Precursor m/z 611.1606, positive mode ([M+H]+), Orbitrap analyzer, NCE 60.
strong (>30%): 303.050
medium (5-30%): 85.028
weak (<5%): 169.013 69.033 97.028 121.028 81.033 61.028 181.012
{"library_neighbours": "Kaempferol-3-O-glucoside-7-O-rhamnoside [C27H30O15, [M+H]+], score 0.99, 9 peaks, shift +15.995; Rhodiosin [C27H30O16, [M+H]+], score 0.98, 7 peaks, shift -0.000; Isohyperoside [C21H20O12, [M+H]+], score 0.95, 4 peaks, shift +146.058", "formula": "C27H30O16", "rdbe": "13", "np_class": "Shikimates and Phenylpropanoids; Flavonoids; Flavonols", "smiles": "c1cc(-c2oc3c(O)c(OC4OC(C)C(O)C(O)C4O)cc(O)c3c(=O)c2OC2OC(CO)C(O)C(O)C2O)ccc1O", "name": "Sinocrassoside C1", "main_family": "Crassulaceae"}
